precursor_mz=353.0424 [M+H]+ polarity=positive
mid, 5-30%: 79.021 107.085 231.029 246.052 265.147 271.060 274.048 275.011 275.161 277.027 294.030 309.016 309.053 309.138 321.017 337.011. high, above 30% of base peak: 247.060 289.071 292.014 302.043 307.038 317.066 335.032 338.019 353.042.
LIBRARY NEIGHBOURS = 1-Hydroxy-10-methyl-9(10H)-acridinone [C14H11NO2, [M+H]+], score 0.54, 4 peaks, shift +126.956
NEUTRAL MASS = 352.0350
FORMULA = C16H13ClO7
CLASS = Phenylpropanoids and polyketides / Isocoumarins and derivatives
NP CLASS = Shikimates and Phenylpropanoids; Coumarins
SMILES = COC1=C(Cl)C(C)(O)c2c(oc(=O)c3c(O)cc(OC)cc23)C1=O
NAME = (1R)-2-chloro-1,7-dihydroxy-3,9-dimethoxy-1-methylbenzo[c]chromene-4,6-dione
REPORTED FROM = Rhizopycnis vagum
INSTRUMENT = Orbitrap ID-X
COLLISION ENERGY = NCE 30%
